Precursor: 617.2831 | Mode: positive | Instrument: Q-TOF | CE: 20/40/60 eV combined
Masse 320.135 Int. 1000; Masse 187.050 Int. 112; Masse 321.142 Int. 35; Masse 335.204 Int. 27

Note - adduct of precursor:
[2M+Na]+
Neutral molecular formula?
C17H19N3O2
Annotated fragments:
187.050 C10H7N2O2+
Groups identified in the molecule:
urea; benzene ring; pyridine
Compound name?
N-(1,4-dimethyl-6-oxo-1,6-dihydropyridin-3-yl)-1,2,3,4-tetrahydroisoquinoline-2-carboxamide
2D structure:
Cc1cc(=O)n(C)cc1NC(=O)N1CCc2ccccc2C1
